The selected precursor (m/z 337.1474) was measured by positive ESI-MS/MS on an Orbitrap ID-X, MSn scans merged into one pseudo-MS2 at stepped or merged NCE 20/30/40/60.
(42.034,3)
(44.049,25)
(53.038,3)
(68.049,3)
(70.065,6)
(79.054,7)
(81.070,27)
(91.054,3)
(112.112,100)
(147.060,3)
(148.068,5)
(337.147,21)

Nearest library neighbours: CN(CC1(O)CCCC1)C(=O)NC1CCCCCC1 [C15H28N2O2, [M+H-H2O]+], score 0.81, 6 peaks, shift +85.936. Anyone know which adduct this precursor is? [M+H-H2O]+. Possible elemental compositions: C18H24ClFN2O2 (-1.0 ppm), C13H24ClF5N2O (+2.7 ppm), C11H21ClF2N8O (+3.4 ppm); 33 CHNOPSFCl formulas within 5 ppm. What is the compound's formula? C18H24ClFN2O2. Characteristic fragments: 91.054 = benzyl/tropylium. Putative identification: 3-[3-(3-chloro-4-fluorophenyl)cyclobutyl]-1-[(1-hydroxycyclopentyl)methyl]-1-methylurea. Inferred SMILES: Clc1cc(C2CC(NC(=O)N(C)CC3(O)CCCC3)C2)ccc1F.
